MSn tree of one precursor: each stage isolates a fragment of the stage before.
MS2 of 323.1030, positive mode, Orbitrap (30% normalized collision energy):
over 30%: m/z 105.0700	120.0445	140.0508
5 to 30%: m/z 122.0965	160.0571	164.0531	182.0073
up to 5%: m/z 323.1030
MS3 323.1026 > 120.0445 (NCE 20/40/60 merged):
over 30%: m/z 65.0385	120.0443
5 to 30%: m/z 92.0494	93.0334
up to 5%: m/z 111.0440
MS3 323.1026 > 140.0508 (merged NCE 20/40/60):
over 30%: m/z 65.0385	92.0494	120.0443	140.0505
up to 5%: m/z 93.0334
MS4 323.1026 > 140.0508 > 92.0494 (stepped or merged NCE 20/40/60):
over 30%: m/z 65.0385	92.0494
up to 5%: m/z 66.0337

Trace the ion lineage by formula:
C16H17F2N2OS+ -(C9H11F2NS)-> C7H6NO+
C16H17F2N2OS+ -(C9H10FNS)-> C7H7FNO+ -(CHFO)-> C6H6N+
What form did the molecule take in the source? [M+H]+. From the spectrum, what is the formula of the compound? C16H16F2N2OS. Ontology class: N-phenylthioureas. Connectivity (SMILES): FC(F)Oc1ccccc1NC(=S)NCCc1ccccc1.
